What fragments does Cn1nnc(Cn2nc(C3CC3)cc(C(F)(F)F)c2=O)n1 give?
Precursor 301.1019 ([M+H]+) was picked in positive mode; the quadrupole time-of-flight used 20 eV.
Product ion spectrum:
* [189.041,113]
* [205.059,83]
* [217.059,46]
* [229.059,125]
* [230.067,250]
* [242.054,70]
* [245.078,171]
* [301.103,1000]
CCS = 162.5
